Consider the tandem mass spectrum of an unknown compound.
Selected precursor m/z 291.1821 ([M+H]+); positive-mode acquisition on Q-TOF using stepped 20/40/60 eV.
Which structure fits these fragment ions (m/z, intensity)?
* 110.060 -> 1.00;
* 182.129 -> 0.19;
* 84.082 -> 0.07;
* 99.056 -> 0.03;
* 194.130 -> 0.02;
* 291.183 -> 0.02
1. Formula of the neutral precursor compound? C15H22N4O2
2. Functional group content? secondary amine, pyrazole
3. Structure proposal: Cc1nc(C)c(CNC2CCCC2Oc2cnn(C)c2)o1
